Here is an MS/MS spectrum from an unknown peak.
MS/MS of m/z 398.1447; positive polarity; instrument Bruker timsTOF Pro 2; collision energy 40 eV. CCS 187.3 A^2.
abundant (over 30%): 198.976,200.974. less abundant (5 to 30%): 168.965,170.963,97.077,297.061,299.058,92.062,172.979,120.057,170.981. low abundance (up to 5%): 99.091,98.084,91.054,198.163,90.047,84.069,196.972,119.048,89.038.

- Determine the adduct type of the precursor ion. [M+H]+
- State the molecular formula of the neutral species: C18H28BrN3O2
- Best-matching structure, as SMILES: CCC(C)NC(=O)CN1CCN(Cc2cc(Br)ccc2OC)CC1
